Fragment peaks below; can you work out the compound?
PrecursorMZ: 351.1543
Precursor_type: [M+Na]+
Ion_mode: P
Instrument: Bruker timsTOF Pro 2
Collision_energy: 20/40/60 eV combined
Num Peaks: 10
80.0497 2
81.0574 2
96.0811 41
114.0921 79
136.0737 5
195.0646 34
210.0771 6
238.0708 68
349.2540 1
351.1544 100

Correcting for [M+Na]+, the parent compound comes out at 351.1543 - 22.9892 = 328.1651 Da.
Even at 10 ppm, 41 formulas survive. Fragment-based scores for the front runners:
C16H20N6O2 +0.9 ppm, 100%
C14H25N4O3P -4.1 ppm, 100%
C15H25ClN4O2 -4.6 ppm, 100%
Equal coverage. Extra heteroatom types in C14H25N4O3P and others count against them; C16H20N6O2 stands (+0.9 ppm, RDBE 10).
Fragment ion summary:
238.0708 C10H9N5NaO+, loss of C6H11NO
210.0771 C11H8N5+, loss of C5H12NNaO2
136.0737 C6H11NNaO+, loss of C10H9N5O
114.0921 C6H12NO+, loss of C10H8N5NaO
96.0811 C6H10N+, loss of C10H10N5NaO2
Fragment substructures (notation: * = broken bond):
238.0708 *c1nc(-c2cnn3c(C)cc(C)nc23)no1
136.0737 *C1(C)CC(O)CN1C
114.0921 *C1(C)CC(O)CN1C
96.0811 *C1CN(C)C(*)(C)C1
Formula C16H20N6O2 - structure Cc1cc(C)n2ncc(-c3noc(C4(C)CC(O)CN4C)n3)c2n1.
